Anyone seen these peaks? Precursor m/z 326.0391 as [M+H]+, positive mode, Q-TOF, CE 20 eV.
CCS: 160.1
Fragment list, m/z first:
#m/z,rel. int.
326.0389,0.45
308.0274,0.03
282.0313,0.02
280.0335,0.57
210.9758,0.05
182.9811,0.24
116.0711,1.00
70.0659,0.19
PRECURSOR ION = C14H17BrNO3+
FORMULA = C14H16BrNO3
RDBE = 7
SMILES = O=C(CCc1cccc(Br)c1)N1CCCC1C(=O)O
